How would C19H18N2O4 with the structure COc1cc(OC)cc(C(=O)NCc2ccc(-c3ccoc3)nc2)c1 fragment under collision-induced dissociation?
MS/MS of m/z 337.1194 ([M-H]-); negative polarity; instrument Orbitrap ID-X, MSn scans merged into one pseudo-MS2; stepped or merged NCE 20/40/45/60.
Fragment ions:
41.003		51 (C2HO-)
44.998		64
118.030		57 (C7H4NO-)
122.037		55 (C7H6O2-)
144.045		122 (C9H6NO-)
199.051		64 (C11H7N2O2-)
307.072		124 (C17H11N2O4-)
337.119		999 (C19H17N2O4-)
